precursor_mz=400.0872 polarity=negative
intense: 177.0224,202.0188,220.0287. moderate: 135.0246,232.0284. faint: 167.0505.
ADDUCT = [M-H]-
NEUTRAL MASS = 401.0942
FORMULA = C20H17ClFN3O3
FRAGMENTS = 232.0284 C11H7ClN3O-; 220.0287 C10H7ClN3O-; 177.0224 C9H6ClN2-
SMILES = COC(=O)C(CNC(=O)c1c[nH]nc1-c1ccc(Cl)cc1)c1ccc(F)cc1
INSTRUMENT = Bruker timsTOF Pro 2
COLLISION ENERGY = 40 eV
CCS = 198.0
